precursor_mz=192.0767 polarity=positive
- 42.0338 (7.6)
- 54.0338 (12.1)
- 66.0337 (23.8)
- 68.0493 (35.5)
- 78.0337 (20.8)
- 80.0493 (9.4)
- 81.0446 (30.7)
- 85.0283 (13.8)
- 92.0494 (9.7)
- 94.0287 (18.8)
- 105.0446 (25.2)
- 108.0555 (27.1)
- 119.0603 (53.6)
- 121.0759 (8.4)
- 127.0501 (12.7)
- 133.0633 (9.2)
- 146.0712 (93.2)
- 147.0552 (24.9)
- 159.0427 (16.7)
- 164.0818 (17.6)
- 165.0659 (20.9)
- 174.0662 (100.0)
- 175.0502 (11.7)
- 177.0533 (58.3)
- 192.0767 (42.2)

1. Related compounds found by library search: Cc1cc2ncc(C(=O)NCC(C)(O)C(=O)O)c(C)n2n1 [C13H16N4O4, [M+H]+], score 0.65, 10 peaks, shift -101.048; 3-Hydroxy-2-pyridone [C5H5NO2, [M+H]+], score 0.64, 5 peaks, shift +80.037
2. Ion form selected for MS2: [M+H]+
3. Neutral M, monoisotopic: 191.0695
4. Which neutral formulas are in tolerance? C9H9N3O2 (-0.3 ppm)
5. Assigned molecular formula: C9H9N3O2
6. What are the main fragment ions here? 177.0533 C8H7N3O2+, 174.0662 C9H8N3O+, 164.0818 C8H10N3O+, 159.0427 C8H5N3O+, 146.0712 C8H8N3+
7. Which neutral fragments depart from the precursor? CH3 (a methyl radical) to 177.0533; H2O (water) to 174.0662; CO (carbon monoxide) to 164.0818; CH2O2 (formic acid (or H2O + CO)) to 146.0712
8. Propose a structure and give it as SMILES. c1(C(=O)O)cnc2cc(C)nn2c1C
9. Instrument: Orbitrap ID-X
10. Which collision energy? 45% (normalized)
